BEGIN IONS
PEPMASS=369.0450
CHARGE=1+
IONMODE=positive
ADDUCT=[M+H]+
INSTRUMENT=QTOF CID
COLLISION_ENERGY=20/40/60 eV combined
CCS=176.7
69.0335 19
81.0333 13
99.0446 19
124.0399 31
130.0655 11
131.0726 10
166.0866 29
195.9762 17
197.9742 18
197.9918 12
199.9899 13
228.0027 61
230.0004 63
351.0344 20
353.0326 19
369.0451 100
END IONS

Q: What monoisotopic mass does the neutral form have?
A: 368.0372
Q: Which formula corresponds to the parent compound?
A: C15H17BrN2O4
Q: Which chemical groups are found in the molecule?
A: carboxylic acid, amide, pyridine, aryl bromide
Q: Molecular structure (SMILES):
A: O=C(NCC1(C(=O)O)CC1)C1CCOC1c1cncc(Br)c1
